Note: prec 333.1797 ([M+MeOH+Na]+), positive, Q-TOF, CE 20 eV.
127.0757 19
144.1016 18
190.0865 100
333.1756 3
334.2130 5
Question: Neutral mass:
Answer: 278.1630
Question: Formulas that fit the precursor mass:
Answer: C13H27O4P (-1.6 ppm), C14H27ClO3 (-2.2 ppm), C15H22N2O3 (+4.4 ppm), C15H22F4 (-5.4 ppm), C12H26N2O3S (-7.7 ppm); 13 CHNOPSFCl formulas within 10 ppm
Question: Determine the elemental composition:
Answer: C15H22N2O3
Question: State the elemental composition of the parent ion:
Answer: C16H26N2NaO4+
Question: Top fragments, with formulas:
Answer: 190.0865 C11H12NO2+
Question: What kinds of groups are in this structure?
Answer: amide; lactam; piperazine; furan
Question: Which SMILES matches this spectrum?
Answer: CCc1occc1C(=O)N1CCNC(=O)C1CC(C)C
